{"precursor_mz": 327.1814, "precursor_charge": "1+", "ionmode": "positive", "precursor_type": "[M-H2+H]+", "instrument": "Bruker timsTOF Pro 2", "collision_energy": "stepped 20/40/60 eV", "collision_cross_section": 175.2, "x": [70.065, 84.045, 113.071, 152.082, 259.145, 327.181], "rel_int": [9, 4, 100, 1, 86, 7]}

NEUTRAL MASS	328.1899
DIAGNOSTIC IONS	70.065 = pyrrolinium (proline/pyrrolidine immonium)
FORMULA	C18H24N4O2
RDBE	9
GROUPS	amide; lactam; secondary amine; tertiary amine; benzene ring; piperazine; pyrrolidine
NAME	6-[4-(pyrrolidin-3-yl)piperazine-1-carbonyl]-1,2,3,4-tetrahydroquinolin-2-one
SMILES	N1(C2CCNC2)CCN(C(=O)c2ccc3c(c2)CCC(=O)N3)CC1
